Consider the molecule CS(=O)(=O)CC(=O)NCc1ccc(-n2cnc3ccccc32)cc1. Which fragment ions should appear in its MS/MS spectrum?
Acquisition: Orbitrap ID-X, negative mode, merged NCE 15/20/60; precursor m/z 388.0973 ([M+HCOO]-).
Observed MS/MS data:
Intense [30-100%]:
342.0912 [C17H16N3O3S-]	248.0826 [C15H10N3O-]	93.0012 [C2H5O2S-]
Moderate [5-30%]:
79.9568 [O3S-]	77.9776 [CH2O2S-]	63.9619 [O2S-]
Faint [0-5%]:
220.0877 [C14H10N3-]	78.9855 [CH3O2S-]
